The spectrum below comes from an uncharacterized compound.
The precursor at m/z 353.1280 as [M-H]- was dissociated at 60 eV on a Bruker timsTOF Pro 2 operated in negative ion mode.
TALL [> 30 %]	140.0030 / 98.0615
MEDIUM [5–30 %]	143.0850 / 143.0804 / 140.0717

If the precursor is [M-H]-, then M = 353.1280 + 1.0073 = 354.1353 Da.
Taking C17H23ClN2O4 from the 76 candidates at 10 ppm (+1.8 ppm error, RDBE 7).
Can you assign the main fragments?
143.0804 C6H11N2O2-, loss of C11H11ClO2
140.0717 C7H10NO2-, loss of C10H12ClNO2
140.0030 C7H5ClO-, loss of C10H17N2O3
98.0615 C5H8NO-, loss of C12H14ClNO3
Annotation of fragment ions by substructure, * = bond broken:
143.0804 *NC(=O)C1(O)CCCN(*)C1
140.0717 *C1(O)CCCN(C(C)=O)C1
140.0030 *c1ccc(OC)cc1Cl
Identified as COc1ccc(CCNC(=O)C2(O)CCCN(C(C)=O)C2)c(Cl)c1 (molecular formula C17H23ClN2O4).
